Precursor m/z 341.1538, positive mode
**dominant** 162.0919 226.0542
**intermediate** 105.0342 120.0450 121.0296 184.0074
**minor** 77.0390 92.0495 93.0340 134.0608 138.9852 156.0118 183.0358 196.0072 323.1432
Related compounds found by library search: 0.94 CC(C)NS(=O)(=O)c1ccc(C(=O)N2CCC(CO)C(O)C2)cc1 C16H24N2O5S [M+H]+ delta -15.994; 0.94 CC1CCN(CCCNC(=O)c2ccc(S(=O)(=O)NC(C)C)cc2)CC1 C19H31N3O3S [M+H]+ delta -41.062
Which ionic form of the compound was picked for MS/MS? [M+H]+
Formula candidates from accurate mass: C17H20N6S (-1.4 ppm), C16H24N2O4S (+2.5 ppm), C8H20F4N6O4 (-5.0 ppm), C13H22F2N2O6 (+5.7 ppm); 59 CHNOPSFCl formulas within 10 ppm
Elemental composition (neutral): C16H24N2O4S
PRECURSOR_FORMULA: C16H25N2O4S+
Exercise: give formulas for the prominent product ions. 226.0542 C10H12NO3S+, 162.0919 C10H12NO+, 105.0342 C7H5O+
Please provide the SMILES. CC(C)NS(=O)(=O)c1ccc(C(=O)N2CCC(C)C(O)C2)cc1
MS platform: Bruker timsTOF Pro 2
CE: 40 eV
Collision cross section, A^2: 186.2
